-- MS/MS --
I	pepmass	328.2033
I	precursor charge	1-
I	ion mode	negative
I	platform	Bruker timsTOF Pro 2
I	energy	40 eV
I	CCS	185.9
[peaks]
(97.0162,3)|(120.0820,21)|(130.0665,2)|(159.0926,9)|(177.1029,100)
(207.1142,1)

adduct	[M-H]-
candidate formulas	C19H27N3O2 (+0.8 ppm), C16H31ClF3N (+2.6 ppm), C16H28FN3O3 (-2.7 ppm), C13H29F2N3O4 (-6.2 ppm), C15H23N9 (+8.9 ppm); 19 CHNOPSFCl formulas within 10 ppm
formula	C19H27N3O2
smiles	CCc1ccccc1NC(=O)CNC(=O)CN1CCC2CCCC21
